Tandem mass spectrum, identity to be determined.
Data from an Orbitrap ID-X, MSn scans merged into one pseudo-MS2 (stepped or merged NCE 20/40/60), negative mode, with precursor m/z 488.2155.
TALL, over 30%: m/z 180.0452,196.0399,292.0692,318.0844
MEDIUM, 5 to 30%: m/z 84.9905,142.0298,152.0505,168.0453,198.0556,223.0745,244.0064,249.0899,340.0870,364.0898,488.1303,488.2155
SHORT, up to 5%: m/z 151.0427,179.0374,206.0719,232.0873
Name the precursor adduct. [M-H]-. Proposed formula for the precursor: C26H29F3N3O3-. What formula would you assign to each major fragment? 232.0873 C15H10N3-, 198.0556 C12H8NO2-, 196.0399 C12H6NO2-, 84.9905 CF3O-. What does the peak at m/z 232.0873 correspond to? C15H10N3-. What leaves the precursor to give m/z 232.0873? C11H19F3O3. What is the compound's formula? C26H30F3N3O3. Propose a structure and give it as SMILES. FC(F)(F)Oc1ccc(Nc2nc3cc(CCC(=O)O)ccc3n2C2CC(C)CC(C)(C)C2)cc1.
